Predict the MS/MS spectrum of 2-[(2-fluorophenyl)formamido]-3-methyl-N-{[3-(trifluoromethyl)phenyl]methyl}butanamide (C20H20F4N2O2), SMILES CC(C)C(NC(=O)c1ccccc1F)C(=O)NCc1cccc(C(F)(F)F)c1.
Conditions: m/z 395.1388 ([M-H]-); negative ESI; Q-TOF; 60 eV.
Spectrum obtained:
mass = 75.025 83.050 95.030 97.005 125.036 131.038 145.026 158.061 158.064 159.044 256.046
Height = 0.34 0.02 0.38 1.00 0.16 0.03 0.55 0.02 0.04 0.04 0.08
annotation = [C6H3-] [C5H7O-] [C6H4F-] - - [C8H5NO-] [C7H4F3-] [C10H8NO-] - - [C11H7F3N2O2-]
Ion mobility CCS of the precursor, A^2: 191.1
